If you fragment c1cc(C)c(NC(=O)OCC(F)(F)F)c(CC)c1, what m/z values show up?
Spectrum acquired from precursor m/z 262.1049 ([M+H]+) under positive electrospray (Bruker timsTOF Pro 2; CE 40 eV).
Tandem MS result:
Abundant (over 30%): 91.055 [C7H7+],106.066,119.087,134.097 [C9H12N+]. Less abundant (5 to 30%): 77.038 [C6H5+],79.054,103.055,104.063,107.086,115.056,117.071,119.074,120.083,134.060 [C8H8NO+],144.081 [C10H10N+]. Low abundance (up to 5%): 133.053.
Ion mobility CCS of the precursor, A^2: 151.8
